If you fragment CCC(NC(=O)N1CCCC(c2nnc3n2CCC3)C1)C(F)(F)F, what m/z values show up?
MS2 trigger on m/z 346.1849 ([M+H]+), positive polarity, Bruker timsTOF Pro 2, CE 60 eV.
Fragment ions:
Peak m/z	relative abundance
95.061	11
109.077	21
122.072	34
123.080	39
134.072	19
136.088	91
148.087	57
150.103	12
160.087	17
162.103	87
163.110	62
164.119	100
174.103	13
176.119	65
190.098	12
219.125	71
Ion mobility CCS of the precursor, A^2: 178.0
